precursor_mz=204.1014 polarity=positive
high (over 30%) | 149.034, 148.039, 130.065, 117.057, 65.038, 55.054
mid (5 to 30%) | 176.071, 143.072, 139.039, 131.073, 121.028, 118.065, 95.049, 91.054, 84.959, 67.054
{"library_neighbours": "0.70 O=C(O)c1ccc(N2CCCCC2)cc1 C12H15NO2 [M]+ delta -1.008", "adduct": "[M+H-H2O]+", "formula": "C12H15NO3", "smiles": "c1cc(N2CCC(O)CC2)ccc1C(=O)O", "instrument": "Orbitrap ID-X", "collision_energy": "NCE 60%"}
